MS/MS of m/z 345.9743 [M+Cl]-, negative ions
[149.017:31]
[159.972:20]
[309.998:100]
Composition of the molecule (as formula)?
C13H11Cl2N3S
Product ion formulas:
309.998 C13H10Cl2N3S-; 159.972 C6H4Cl2N-; 149.017 C7H5N2S-
Structural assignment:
SC(=NCc1cccnc1)Nc1ccc(Cl)c(Cl)c1
Instrument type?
Orbitrap ID-X
Which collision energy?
stepped or merged NCE 15/20/60
